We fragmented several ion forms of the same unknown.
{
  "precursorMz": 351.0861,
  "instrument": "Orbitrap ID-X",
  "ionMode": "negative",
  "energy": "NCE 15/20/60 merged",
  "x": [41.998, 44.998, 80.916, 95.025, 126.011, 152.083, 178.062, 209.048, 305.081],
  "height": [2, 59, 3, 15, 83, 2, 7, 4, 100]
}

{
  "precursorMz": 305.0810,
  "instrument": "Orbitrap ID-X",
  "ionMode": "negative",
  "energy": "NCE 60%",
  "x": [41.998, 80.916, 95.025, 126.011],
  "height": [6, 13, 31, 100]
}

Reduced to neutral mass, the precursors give 306.0879 from 351.0861 as [M+HCOO]-; 306.0883 from 305.0810 as [M-H]-.
1. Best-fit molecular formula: C14H15ClN4O2
2. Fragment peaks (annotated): from the [M+HCOO]- precursor, 305.081 C14H14ClN4O2-, 209.048 C10H10ClN2O-, 178.062 C8H8N3O2-, 126.011 C6H5ClN-, 95.025 C4H3N2O-
3. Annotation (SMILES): O=C(NCCCn1ncccc1=O)Nc1ccc(Cl)cc1
